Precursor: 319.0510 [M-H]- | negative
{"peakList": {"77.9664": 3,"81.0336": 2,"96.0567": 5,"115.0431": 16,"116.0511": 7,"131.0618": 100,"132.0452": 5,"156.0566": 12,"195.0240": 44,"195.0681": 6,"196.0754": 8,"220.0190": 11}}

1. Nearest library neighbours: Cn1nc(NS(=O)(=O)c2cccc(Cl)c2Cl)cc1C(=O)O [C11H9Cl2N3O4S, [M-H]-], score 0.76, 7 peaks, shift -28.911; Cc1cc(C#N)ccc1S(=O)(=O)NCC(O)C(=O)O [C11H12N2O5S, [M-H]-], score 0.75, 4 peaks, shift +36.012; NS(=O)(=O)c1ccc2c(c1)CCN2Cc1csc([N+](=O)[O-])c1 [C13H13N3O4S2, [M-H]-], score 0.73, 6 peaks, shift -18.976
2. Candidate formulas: C13H18ClFN2S2 (-0.4 ppm), C13H9F5N2O2 (-0.4 ppm), C13H12N4O4S (+1.1 ppm), C9H20O8S2 (-5.3 ppm), C14H13FN4S2 (+5.3 ppm); 85 CHNOPSFCl formulas within 10 ppm
3. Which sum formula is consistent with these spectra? C13H12N4O4S
4. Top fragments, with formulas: 195.0240 C8H7N2O2S-, 116.0511 C8H6N-, 115.0431 C8H5N-
5. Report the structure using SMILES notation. Cc1cccc(S(=O)(=O)Nc2cc(C(=O)O)n(C)n2)c1C#N
6. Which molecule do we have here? 3-(2-cyano-3-methylbenzenesulfonamido)-1-methyl-1H-pyrazole-5-carboxylic acid
7. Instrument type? Bruker timsTOF Pro 2
8. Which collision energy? 40 eV
9. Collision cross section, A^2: 169.6
